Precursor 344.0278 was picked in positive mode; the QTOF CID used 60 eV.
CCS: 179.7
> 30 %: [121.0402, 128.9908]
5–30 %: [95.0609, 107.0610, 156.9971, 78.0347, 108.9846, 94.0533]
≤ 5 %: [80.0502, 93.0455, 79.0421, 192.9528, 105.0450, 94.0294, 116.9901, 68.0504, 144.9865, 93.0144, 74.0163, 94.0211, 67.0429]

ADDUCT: [M+H]+
NEUTRAL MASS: 343.0194
PRECURSOR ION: C13H12ClFN3O3S+
FRAGMENTS: 192.9528 C6H3ClFO2S+; 128.9908 C6H3ClF+; 95.0609 C5H7N2+; 79.0421 C5H5N+
FORMULA: C13H11ClFN3O3S
RDBE: 9
GROUPS: amide; sulfonamide; benzene ring; pyridine; aryl fluoride; aryl chloride
SMILES: O=C(CNS(=O)(=O)c1cc(Cl)ccc1F)Nc1cccnc1
